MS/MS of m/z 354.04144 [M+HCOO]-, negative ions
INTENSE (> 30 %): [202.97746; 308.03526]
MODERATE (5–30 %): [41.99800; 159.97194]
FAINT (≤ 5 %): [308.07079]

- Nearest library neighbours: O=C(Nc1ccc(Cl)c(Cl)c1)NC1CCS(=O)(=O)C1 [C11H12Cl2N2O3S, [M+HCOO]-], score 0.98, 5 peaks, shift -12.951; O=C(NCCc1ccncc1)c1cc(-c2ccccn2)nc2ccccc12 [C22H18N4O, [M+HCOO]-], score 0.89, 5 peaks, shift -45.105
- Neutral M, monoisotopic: 309.0436
- Candidate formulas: C13H7N7OS (-0.1 ppm), C14H13Cl2N3O (-1.1 ppm), C10H5F2N7O3 (+3.4 ppm), C10H14ClFN3O3P (-4.2 ppm); 37 CHNOPSFCl formulas within 5 ppm
- Assigned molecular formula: C14H13Cl2N3O
- Which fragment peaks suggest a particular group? 41.99800 = cyanate
- Anyone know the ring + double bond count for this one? 9
- What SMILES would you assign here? O=C(NCCc1ccncc1)Nc1ccc(Cl)c(Cl)c1
- Compound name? N-(3,4-dichlorophenyl)-N'-[2-(4-pyridinyl)ethyl]urea
- Instrument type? Orbitrap ID-X
- Which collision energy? 15% (normalized)
